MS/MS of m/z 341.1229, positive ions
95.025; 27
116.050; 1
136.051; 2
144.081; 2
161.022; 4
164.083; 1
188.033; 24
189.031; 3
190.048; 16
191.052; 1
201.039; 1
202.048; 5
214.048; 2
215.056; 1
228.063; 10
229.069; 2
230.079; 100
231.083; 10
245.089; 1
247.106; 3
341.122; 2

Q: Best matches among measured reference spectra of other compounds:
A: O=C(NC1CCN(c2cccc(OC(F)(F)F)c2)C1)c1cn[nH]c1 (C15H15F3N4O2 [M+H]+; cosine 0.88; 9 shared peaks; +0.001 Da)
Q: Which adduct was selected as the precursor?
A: [M+H]+
Q: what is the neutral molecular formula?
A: C15H15F3N4O2
Q: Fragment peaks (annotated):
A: 230.079 C11H11F3NO+; 228.063 C11H9F3NO+; 202.048 C9H7F3NO+; 190.048 C8H7F3NO+; 188.033 C8H5F3NO+; 161.022 C7H4F3O+; 95.025 C4H3N2O+
Q: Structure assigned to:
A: N-{1-[3-(trifluoromethoxy)phenyl]pyrrolidin-3-yl}-1H-pyrazole-3-carboxamide
Q: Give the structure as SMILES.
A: O=C(NC1CCN(c2cccc(OC(F)(F)F)c2)C1)c1cc[nH]n1
Q: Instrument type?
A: Bruker timsTOF Pro 2
Q: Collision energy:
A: 40 eV
Q: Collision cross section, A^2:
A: 174.8
